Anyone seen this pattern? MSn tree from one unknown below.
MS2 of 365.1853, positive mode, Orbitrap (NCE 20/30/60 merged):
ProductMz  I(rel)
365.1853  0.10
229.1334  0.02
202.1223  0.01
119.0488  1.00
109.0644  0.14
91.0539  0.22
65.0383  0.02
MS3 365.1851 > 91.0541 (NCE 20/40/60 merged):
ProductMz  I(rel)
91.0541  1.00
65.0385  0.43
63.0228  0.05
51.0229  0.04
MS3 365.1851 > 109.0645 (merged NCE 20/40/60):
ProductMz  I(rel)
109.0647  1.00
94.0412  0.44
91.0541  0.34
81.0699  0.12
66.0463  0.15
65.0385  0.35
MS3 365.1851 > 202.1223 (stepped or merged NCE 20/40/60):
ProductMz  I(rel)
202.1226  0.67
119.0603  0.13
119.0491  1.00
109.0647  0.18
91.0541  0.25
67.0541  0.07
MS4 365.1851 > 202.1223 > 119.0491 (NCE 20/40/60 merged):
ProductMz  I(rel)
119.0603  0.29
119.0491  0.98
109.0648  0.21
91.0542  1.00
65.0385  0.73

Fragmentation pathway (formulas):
C22H25N2O3+ -(C15H18N2O3)-> C7H7+
C22H25N2O3+ -(C15H16N2O2)-> C7H9O+
C22H25N2O3+ -(C9H9NO2)-> C13H16NO+ -(C5H9N)-> C8H7O+
- Determine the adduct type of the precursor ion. [M+H]+
- Candidate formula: C22H24N2O3
- Tentative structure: Cc1ccc(C(=O)N2CCC(NC(=O)C3Cc4ccccc4O3)CC2)cc1
